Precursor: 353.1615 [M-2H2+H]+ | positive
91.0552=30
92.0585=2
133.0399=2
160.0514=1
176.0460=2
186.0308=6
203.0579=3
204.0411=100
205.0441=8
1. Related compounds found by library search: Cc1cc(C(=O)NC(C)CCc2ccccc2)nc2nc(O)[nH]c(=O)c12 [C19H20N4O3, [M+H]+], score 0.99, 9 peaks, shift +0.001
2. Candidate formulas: C12H24N10OS (0.0 ppm), C19H24N4O3 (+1.9 ppm), C17H29N2O4P (-2.7 ppm), C12H21FN10O2 (+6.2 ppm), C17H34Cl2O3 (-8.4 ppm); 50 CHNOPSFCl formulas within 10 ppm
3. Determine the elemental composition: C19H24N4O3
4. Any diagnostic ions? 91.0552 = benzyl/tropylium
5. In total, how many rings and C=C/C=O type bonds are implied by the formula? 10
6. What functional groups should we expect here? amide, tertiary amine, benzene ring, pyrrolidine
7. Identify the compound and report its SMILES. Cc1noc(COC2CN(C(=O)C3CCCN3Cc3ccccc3)C2)n1
8. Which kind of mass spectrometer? Bruker timsTOF Pro 2
9. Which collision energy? 40 eV
10. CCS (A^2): 178.2
